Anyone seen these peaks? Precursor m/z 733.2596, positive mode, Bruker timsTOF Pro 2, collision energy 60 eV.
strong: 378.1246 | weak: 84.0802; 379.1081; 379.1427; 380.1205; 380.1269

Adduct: [2M+Na]+
Neutral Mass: 355.1354
Formula: C19H21N3O2S
Rdbe: 11
Smiles: CSc1ccc(C(=O)N2CCCN(C(=O)c3ccncc3)CC2)cc1
